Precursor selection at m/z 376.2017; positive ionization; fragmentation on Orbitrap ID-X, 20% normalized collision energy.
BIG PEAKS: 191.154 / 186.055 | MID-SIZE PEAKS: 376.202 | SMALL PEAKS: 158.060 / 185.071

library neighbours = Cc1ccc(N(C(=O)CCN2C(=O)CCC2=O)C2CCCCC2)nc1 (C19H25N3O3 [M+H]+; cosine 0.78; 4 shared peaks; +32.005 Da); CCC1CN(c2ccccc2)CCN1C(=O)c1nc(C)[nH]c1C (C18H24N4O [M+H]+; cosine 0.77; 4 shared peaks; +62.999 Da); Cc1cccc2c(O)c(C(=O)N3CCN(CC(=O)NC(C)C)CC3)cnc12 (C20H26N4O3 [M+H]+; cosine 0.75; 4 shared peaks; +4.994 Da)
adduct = [M+H]+
formula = C23H25N3O2
smiles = O=C(Cc1cc2ccccc2[nH]c1=O)N1CCN(CCc2ccccc2)CC1
